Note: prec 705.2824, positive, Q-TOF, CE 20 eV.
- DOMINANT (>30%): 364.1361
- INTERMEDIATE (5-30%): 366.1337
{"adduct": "[2M+Na]+", "formula": "C17H24FNO3S", "precursor_ion": "C34H48F2N2NaO6S2+"}
